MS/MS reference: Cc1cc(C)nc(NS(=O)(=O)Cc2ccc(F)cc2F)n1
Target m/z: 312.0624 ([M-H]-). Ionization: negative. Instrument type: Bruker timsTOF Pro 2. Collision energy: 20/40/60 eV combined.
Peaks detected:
312.0617; 81 / 244.0890; 29 / 228.0941; 7 / 216.0942; 5 /
188.9827; 9 / 185.0257; 14 / 122.0728; 7 / 121.0649; 19 /
106.0406; 100
Ion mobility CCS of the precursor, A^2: 168.1
